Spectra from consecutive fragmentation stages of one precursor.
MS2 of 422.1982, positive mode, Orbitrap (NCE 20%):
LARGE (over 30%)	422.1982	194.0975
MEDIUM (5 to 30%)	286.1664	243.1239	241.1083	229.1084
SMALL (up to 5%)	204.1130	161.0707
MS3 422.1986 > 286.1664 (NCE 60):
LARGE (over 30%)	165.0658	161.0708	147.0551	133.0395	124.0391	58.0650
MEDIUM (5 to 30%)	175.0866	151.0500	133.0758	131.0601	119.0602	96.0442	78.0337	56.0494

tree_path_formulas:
C23H25FN5O2+ -(C8H5FO)-> C15H20N5O+
Adduct: [M+H]+
Formula: C23H24FN5O2
Name: 1-{4-[3-(3-CYCLOPROPYL-1,2,4-OXADIAZOL-5-YL)PYRIDIN-2-YL]-1,4-DIAZEPAN-1-YL}-2-(4-FLUOROPHENYL)ETHAN-1-ONE
Smiles: O=C(Cc1ccc(F)cc1)N1CCCN(c2ncccc2-c2nc(C3CC3)no2)CC1
